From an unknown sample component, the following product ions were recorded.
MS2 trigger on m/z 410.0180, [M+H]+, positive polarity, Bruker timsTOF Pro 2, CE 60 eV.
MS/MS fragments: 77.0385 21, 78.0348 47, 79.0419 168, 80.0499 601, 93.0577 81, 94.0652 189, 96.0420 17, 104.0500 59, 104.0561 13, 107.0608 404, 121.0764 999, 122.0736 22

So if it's [M+H]+, the molecule itself is 410.0180 - 1.0073 = 409.0107 Da.
Allowing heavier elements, C16H16BrN3O3S fits at +2.8 ppm (RDBE 10).
My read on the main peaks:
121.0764 C7H9N2+, loss of C9H8BrNO3S
107.0608 C6H7N2+, loss of C10H10BrNO3S
94.0652 C6H8N+, loss of C10H9BrN2O3S
80.0499 C5H6N+, loss of C11H11BrN2O3S
79.0419 C5H5N+, loss of C11H12BrN2O3S
Substructures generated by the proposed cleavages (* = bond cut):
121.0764 *N(C)Cc1ccncc1
107.0608 *N(*)Cc1ccncc1
94.0652 *Cc1ccncc1
80.0499 *c1ccncc1
Compound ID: 6-bromo-N-methyl-2-oxo-N-[(pyridin-4-yl)methyl]-1,2,3,4-tetrahydroquinoline-7-sulfonamide; molecular formula C16H16BrN3O3S; SMILES CN(Cc1ccncc1)S(=O)(=O)c1cc2c(cc1Br)CCC(=O)N2
